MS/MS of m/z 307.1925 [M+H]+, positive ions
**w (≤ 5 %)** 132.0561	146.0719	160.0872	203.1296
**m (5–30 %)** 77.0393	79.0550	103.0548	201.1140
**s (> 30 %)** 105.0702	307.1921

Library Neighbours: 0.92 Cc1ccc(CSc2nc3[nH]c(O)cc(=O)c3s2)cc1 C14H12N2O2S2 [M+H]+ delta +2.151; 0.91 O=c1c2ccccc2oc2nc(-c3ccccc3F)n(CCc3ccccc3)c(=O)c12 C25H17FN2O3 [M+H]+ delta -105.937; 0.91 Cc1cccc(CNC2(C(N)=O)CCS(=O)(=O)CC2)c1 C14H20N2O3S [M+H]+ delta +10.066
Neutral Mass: 306.1844
Formula: C19H22N4
Fragments: 105.0702 C8H9+, 103.0548 C8H7+, 77.0393 C6H5+
Smiles: Cc1ccc(CN2CCCN(c3ncccc3C#N)CC2)cc1
Instrument: Bruker timsTOF Pro 2
Collision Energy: 20/40/60 eV combined
Ccs: 172.0
